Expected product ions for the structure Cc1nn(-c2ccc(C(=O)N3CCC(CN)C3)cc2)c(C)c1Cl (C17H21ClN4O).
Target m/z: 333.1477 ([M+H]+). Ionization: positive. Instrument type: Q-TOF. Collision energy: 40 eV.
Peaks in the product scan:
mz,intensity
128.0506,24
164.0268,103
169.0772,34
170.0816,52
205.0538,193
233.0484,999
Ion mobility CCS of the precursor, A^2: 189.8
